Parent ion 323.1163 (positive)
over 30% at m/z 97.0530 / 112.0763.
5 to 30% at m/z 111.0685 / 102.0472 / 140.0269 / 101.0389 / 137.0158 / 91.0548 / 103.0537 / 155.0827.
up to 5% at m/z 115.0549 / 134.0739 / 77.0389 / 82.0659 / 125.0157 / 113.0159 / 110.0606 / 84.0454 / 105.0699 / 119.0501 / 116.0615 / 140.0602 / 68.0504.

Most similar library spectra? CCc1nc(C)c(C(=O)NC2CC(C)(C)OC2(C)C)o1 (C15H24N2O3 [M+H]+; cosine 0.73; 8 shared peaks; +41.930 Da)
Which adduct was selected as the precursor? [M+H]+
Neutral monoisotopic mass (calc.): 322.1084
Candidate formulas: C9H18F4N4O2S (+1.1 ppm), C16H19ClN2O3 (+1.9 ppm), C16H19ClF4 (-6.6 ppm), C16H22Cl2F2 (+7.3 ppm); 58 CHNOPSFCl formulas within 10 ppm
Formula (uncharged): C16H19ClN2O3
What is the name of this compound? N-[1-(3-chlorophenyl)-2-methoxyethyl]-2-ethyl-4-methyl-1,3-oxazole-5-carboxamide
Elucidated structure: CCc1nc(C)c(C(=O)NC(COC)c2cccc(Cl)c2)o1
Which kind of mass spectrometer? Bruker timsTOF Pro 2
Which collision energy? 60 eV
CCS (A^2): 184.7
